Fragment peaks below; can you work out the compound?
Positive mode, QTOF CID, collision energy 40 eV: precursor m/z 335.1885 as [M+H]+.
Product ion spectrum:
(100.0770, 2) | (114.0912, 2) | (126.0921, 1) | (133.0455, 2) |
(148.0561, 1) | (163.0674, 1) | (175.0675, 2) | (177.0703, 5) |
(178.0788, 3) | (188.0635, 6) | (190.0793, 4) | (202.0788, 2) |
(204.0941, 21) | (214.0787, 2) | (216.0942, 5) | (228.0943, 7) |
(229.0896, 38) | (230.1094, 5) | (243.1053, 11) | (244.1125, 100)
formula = C17H23FN4O2
smiles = COC(CN1CCN(c2cc(-c3ccccc3F)n[nH]2)CC1)OC
